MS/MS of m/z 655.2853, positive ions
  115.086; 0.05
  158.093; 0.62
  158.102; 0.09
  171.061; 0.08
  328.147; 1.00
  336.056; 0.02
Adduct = [2M+H]+
Formula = C15H19F2N3O3
Fragments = 158.093 C6H12N3O2+; 115.086 C5H11N2O+
Smiles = CC(NC(=O)N1CCNC(=O)CC1)c1ccc(OC(F)F)cc1
Instrument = Bruker timsTOF Pro 2
Collision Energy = 20 eV
Ccs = 229.7
